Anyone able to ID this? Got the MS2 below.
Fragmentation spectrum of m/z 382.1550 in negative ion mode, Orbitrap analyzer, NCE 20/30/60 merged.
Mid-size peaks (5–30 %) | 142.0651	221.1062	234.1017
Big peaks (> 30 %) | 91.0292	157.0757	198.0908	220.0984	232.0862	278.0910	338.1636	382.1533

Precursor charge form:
[M-H]-
Monoisotopic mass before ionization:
383.1634
Parent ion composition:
C24H20N3O2-
Annotate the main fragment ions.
338.1636 C23H20N3-, 278.0910 C16H12N3O2-, 232.0862 C15H10N3-, 198.0908 C13H12NO-, 157.0757 C10H9N2-
Which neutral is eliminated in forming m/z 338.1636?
CO2
State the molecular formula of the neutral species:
C24H21N3O2
Structure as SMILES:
Cc1cc(NC(=O)c2cccn(Cc3ccccc3C)c2=O)c2ccccc2n1
